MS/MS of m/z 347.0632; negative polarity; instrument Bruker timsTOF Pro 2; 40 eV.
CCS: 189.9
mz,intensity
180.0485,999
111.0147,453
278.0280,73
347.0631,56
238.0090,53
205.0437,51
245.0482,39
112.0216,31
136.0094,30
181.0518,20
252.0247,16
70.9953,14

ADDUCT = [M-H]-
PRECURSOR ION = C17H16ClN2O2S-
FRAGMENTS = 278.0280 C16H8NO2S-, 180.0485 C9H10NOS-, 111.0147 C5H5NS-
FORMULA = C17H17ClN2O2S
SMILES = Cc1cc(NC(=O)C2CC2)sc1C(=O)NCc1ccccc1Cl
